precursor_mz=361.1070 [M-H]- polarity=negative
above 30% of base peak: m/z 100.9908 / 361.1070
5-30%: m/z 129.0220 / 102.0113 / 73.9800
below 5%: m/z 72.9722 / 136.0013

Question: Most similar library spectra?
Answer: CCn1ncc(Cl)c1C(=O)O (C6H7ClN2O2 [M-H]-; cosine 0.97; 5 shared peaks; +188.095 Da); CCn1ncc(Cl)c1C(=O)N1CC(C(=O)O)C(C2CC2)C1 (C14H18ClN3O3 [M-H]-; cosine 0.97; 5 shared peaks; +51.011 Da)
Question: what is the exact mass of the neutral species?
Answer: 362.1146
Question: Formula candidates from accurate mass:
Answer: C17H18F4O4 (+0.4 ppm), C17H19ClN4O3 (-0.8 ppm), C9H23ClN6O5S (+1.0 ppm), C12H19ClF4N4O2 (+2.8 ppm); 56 CHNOPSFCl formulas within 5 ppm
Question: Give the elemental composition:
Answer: C17H19ClN4O3
Question: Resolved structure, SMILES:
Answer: CCn1ncc(Cl)c1C(=O)Nc1ccc(C(=O)N2CCOCC2)cc1
Question: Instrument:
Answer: Orbitrap ID-X
Question: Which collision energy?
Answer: stepped or merged NCE 20/45/60
